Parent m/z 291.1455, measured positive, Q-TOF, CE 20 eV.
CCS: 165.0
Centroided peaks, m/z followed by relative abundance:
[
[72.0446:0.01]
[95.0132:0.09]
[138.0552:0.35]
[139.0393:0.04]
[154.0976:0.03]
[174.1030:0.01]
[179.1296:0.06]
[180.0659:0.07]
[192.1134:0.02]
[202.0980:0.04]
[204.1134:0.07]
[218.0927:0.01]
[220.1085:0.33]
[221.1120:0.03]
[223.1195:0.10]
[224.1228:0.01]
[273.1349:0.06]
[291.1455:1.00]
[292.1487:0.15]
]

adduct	[M+H]+
formula	C14H18N4O3
fragments	273.1349 C14H17N4O2+, 223.1195 C10H15N4O2+, 180.0659 C9H10NO3+, 138.0552 C7H8NO2+, 95.0132 C5H3O2+
name	4-(furan-2-carbonyl)-2-(3-propyl-1H-1,2,4-triazol-5-yl)morpholine
smiles	CCCc1n[nH]c(C2CN(C(=O)c3ccco3)CCO2)n1
